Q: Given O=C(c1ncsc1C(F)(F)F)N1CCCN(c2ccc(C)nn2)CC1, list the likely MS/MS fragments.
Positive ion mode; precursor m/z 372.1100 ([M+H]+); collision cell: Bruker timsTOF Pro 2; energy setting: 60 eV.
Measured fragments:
95.0611(0.06), 122.0719(0.31), 136.0877(0.05), 148.0876(0.06), 150.1032(0.10),
151.9782(0.25) [C4HF3NS+], 178.9892(0.11) [C5H2F3N2S+], 179.9731(1.00) [C5HF3NOS+]
